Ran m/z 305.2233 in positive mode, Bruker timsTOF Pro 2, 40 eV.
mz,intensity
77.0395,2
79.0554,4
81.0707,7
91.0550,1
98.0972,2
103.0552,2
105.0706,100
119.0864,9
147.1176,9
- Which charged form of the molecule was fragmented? [M+H]+
- What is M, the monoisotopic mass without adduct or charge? 304.2151
- What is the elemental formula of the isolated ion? C18H29N2O2+
- Assigned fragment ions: 147.1176 C11H15+; 119.0864 C9H11+; 81.0707 C6H9+
- Which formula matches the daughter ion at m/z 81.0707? C6H9+
- From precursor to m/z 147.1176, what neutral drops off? C7H14N2O2
- Telltale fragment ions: 77.0395 = phenyl
- Candidate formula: C18H28N2O2
- Total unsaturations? 6
- Does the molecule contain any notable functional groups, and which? alcohol; urea; benzene ring
- Give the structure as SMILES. Cc1cccc(C(C)(C)CNC(=O)NC2CCC(O)CC2)c1
